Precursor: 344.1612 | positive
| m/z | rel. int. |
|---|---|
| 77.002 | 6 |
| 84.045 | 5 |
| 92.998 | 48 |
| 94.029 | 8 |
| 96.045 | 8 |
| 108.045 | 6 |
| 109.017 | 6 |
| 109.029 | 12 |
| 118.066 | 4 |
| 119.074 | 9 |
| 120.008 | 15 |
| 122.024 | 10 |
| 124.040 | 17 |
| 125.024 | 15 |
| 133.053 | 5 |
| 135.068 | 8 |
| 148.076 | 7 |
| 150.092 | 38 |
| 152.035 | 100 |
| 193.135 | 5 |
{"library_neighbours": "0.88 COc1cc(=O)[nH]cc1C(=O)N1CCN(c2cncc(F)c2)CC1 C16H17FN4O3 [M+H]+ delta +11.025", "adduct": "[M+H]+", "formula": "C18H21N3O4", "fragments": "152.035 C7H6NO3+; 150.092 C9H12NO+; 92.998 C5HO2+", "groups": "amide; methoxy; aniline nitrogen; benzene ring; pyridine; piperazine", "smiles": "COc1cccc(N2CCN(C(=O)c3c[nH]c(=O)cc3OC)CC2)c1", "instrument": "Bruker timsTOF Pro 2", "collision_energy": "60 eV", "ccs": "186.9"}
